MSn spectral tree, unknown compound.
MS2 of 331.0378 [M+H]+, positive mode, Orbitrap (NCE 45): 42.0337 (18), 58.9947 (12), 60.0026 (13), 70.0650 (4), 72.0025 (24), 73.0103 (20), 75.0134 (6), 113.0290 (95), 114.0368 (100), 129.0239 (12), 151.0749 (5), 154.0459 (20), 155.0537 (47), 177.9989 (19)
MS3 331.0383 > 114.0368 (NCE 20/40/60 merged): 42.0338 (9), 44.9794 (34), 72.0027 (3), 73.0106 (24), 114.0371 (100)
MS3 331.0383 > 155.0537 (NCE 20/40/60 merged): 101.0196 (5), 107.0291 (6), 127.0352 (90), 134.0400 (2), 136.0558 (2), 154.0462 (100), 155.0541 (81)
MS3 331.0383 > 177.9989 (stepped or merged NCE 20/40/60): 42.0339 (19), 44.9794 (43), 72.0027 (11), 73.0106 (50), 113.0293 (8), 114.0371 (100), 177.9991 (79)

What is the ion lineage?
C13H13F2N2O2S2+ -(C8H5F2NO2S)-> C5H8NS+
C13H13F2N2O2S2+ -(C8H5F2N)-> C5H8NO2S2+
{"formula": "C13H12F2N2O2S2", "smiles": "Cc1nc(C)c(S(=O)(=O)N2CCc3c(F)cc(F)cc32)s1"}
